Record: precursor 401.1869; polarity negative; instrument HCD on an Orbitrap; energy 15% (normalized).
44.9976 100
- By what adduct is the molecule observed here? [M+HCOO]-
- Mass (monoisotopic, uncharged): 356.1882
- Which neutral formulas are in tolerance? C16H28N4O3S (+1.4 ppm), C13H29FN4O4S (-1.8 ppm), C19H24F4N2 (+3.2 ppm); 24 CHNOPSFCl formulas within 5 ppm
- Formula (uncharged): C16H28N4O3S
- Compound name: N-(BUTAN-2-YL)-1-{[1-(PROPAN-2-YL)-1H-IMIDAZOL-4-YL]SULFONYL}PIPERIDINE-4-CARBOXAMIDE
- In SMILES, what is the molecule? CCC(C)NC(=O)C1CCN(S(=O)(=O)c2cn(C(C)C)cn2)CC1
